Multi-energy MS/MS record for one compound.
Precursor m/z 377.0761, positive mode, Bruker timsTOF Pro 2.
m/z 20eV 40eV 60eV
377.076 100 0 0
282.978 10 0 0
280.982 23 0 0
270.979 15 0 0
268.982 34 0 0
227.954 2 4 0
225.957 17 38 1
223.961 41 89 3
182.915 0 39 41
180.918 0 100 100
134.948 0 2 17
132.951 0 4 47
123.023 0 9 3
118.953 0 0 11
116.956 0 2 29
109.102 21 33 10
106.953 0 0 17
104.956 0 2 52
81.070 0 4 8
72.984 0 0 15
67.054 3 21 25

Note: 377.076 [C15H22ClN2O3S2+] is the top peak at low CE, replaced by 180.918 [C4H2ClO2S2+] once the energy is high.
{"adduct": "[M+H]+", "formula": "C15H21ClN2O3S2", "smiles": "CN(CC(=O)NCCC1=CCCCC1)S(=O)(=O)c1ccc(Cl)s1"}
